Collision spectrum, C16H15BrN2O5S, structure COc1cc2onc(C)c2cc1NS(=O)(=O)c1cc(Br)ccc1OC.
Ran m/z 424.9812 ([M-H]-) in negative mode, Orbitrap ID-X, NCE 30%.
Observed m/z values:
78.9188 59
147.0197 23
184.9604 89
248.9216 819
409.9555 999
424.9791 48
